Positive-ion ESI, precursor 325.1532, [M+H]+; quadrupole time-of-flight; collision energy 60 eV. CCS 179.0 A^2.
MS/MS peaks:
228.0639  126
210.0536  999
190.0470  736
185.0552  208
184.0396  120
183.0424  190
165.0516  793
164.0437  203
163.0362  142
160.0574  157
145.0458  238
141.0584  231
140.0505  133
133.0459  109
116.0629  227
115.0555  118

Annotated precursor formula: C17H20F3N2O+
Can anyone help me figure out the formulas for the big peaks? 228.0639 C11H9F3NO+; 210.0536 C11H7F3N+; 183.0424 C10H6F3+; 164.0437 C10H6F2+
Fragment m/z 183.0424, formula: C10H6F3+
Anyone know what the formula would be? C17H19F3N2O
Structure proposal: NC1CC(C(=O)N2CCc3ccc(C(F)(F)F)cc3C2)C2CC12
Which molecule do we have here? rac-(1R,2R,4S,5S)-4-[7-(trifluoromethyl)-1,2,3,4-tetrahydroisoquinoline-2-carbonyl]bicyclo[3.1.0]hexan-2-amine
